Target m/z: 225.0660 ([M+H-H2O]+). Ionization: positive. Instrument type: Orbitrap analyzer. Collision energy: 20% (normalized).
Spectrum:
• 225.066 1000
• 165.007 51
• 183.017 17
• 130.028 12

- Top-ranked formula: C13H10N2O3
- SMILES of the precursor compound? c1(C(=O)Nc2ccccn2)ccccc1C(=O)O
- Proper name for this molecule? 2-[(pyridin-2-yl)carbamoyl]benzoic acid
